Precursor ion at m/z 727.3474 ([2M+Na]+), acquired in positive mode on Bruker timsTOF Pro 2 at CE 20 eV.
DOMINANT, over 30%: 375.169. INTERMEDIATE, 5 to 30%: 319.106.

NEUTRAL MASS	352.1787
FORMULA	C21H24N2O3
SMILES	Cc1ccc(C(=O)N2CCCc3cc(C(=O)OC(C)(C)C)ccc32)cn1
